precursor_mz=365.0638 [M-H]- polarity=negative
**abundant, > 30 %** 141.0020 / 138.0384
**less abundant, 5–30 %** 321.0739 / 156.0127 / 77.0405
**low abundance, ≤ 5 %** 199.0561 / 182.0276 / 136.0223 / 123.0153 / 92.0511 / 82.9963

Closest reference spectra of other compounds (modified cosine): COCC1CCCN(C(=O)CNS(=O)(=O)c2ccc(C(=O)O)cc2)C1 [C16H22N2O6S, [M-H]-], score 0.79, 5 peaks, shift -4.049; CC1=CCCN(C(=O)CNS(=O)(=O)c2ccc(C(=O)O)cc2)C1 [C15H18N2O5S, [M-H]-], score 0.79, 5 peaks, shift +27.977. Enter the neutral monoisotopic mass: 366.0708. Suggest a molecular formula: C16H18N2O4S2. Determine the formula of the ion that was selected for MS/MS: C16H17N2O4S2-. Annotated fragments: 156.0127 C6H6NO2S-, 141.0020 C6H5O2S-, 138.0384 C7H8NS-. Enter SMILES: O=C(O)c1sccc1CN1CCN(S(=O)(=O)c2ccccc2)CC1. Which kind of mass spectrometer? Bruker timsTOF Pro 2. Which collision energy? 40 eV. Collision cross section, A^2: 254.4.
